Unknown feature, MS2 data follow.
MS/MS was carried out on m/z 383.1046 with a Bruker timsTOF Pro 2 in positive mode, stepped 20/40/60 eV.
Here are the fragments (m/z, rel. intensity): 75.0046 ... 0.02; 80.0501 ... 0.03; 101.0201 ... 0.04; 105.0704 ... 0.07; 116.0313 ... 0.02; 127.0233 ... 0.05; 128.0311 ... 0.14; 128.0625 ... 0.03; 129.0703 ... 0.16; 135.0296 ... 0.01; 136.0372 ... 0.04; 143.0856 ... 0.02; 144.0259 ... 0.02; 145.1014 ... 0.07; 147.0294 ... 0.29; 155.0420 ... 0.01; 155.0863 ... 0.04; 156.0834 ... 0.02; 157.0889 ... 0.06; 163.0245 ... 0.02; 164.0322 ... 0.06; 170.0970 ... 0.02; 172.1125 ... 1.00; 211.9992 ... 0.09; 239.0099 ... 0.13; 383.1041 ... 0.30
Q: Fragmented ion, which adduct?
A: [M+H]+
Q: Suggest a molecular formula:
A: C18H17F3N2O2S
Q: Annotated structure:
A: Cc1cccc(C2=CCN(S(=O)(=O)c3ccc(C(F)(F)F)nc3)CC2)c1
Q: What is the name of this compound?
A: 5-{[4-(3-methylphenyl)-1,2,3,6-tetrahydropyridin-1-yl]sulfonyl}-2-(trifluoromethyl)pyridine
